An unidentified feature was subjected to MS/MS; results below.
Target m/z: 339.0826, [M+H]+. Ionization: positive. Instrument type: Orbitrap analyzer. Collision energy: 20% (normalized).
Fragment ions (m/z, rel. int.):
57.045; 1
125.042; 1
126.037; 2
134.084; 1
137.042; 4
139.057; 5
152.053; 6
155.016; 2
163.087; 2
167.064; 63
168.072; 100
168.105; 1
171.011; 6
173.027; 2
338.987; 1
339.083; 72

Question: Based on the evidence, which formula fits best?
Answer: C15H18N2O3S2
Question: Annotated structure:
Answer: CCc1ccc(C(C)=NNS(=O)(=O)c2ccc(OC)cc2)s1
